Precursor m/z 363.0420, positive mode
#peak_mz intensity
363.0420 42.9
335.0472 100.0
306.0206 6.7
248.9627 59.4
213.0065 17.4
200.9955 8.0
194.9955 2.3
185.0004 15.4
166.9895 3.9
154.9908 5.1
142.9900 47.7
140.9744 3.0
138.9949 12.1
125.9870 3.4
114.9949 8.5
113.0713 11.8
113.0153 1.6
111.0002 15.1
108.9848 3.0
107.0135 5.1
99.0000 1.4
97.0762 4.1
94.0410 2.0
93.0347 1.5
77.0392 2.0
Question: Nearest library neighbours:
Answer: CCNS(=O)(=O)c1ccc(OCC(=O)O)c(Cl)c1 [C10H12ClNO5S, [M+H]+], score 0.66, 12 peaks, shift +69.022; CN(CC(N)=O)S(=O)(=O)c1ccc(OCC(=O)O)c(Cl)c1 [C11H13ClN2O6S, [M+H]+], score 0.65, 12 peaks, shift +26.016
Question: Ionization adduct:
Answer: [M+H]+
Question: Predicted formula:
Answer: C13H15ClN2O6S
Question: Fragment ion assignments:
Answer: 335.0472 C12H16ClN2O5S+, 306.0206 C11H13ClNO5S+, 248.9627 C8H6ClO5S+, 185.0004 C8H6ClO3+, 138.9949 C7H4ClO+, 113.0713 C5H9N2O+, 111.0002 C6H4Cl+, 97.0762 C5H9N2+
Question: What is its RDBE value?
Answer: 7
Question: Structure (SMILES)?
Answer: OC(=O)COc1ccc(S(=O)(=O)N2CC(=O)NC(C)C2)cc1Cl
Question: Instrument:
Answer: Bruker timsTOF Pro 2
Question: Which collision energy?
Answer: stepped 20/40/60 eV
Question: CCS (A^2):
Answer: 170.0
